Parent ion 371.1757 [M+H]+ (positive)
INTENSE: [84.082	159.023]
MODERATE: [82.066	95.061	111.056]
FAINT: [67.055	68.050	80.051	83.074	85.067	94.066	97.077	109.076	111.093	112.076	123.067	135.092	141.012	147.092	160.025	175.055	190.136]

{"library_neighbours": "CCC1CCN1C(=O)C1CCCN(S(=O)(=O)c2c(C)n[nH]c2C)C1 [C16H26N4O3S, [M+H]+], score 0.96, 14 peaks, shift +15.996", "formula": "C16H26N4O4S", "fragments": "112.076 C6H10NO+; 109.076 C6H9N2+; 95.061 C5H7N2+; 84.082 C5H10N+; 83.074 C5H9N+; 82.066 C5H8N+", "diagnostic_ions": "84.082 = tetrahydropyridinium (piperidine type)", "smiles": "Cc1n[nH]c(C)c1S(=O)(=O)N1CCCC(C(=O)NC2CCOCC2)C1", "name": "1-[(3,5-dimethyl-1H-pyrazol-4-yl)sulfonyl]-N-(oxan-4-yl)piperidine-3-carboxamide", "instrument": "Bruker timsTOF Pro 2", "collision_energy": "60 eV", "ccs": "187.0"}
